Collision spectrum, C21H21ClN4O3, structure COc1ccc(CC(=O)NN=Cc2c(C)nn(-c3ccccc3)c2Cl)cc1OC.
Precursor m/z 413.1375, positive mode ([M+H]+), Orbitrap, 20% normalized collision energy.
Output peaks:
**dominant, over 30%** 413.137; 235.074; 218.048; 151.075
**intermediate, 5 to 30%** 199.098; 194.081; 193.053; 138.010
